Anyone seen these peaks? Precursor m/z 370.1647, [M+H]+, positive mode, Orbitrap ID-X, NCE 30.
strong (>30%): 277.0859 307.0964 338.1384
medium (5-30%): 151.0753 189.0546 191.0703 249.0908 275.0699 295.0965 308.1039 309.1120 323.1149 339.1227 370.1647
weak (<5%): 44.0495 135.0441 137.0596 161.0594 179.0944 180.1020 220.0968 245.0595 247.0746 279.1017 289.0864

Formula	C21H23NO5
Smiles	C1Cc2cc(OC)c(O)cc2C2(OC)Cc3ccc4c(c3C2N1C)OCO4
Reported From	Fumaria rostellata
